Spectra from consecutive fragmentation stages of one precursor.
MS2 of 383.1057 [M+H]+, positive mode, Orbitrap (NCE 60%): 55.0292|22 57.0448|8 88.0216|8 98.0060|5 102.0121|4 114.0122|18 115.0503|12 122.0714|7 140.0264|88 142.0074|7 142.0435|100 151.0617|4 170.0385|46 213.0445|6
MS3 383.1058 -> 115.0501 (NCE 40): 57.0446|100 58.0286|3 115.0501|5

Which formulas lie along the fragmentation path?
C15H20ClN6O2S+ -(C11H13ClN4S)-> C4H7N2O2+
- Formula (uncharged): C15H19ClN6O2S
- Structure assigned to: N-[({5-[(3-chloroanilino)methyl]-4-ethyl-4H-1,2,4-triazol-3-yl}sulfanyl)acetyl]-N'-methylurea
- Elucidated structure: N(C)C(=O)NC(=O)CSc1nnc(CNc2cccc(Cl)c2)n1CC
